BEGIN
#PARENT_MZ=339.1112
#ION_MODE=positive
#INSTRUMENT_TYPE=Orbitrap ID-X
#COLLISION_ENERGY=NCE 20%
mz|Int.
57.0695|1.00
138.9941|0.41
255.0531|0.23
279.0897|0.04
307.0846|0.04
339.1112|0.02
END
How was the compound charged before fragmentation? [M+H]+
Neutral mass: 338.1033
Which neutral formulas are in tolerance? C11H16F2N4O6 (+0.4 ppm), C11H22ClF3N2O2S (-1.0 ppm), C16H19ClN2O4 (+1.7 ppm); 40 CHNOPSFCl formulas within 5 ppm
What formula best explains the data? C16H19ClN2O4
Elemental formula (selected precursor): C16H20ClN2O4+
Canonical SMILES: c1c(Cl)cccc1C(=O)N1N=C(C(=O)OC)CC1(O)C(C)(C)C
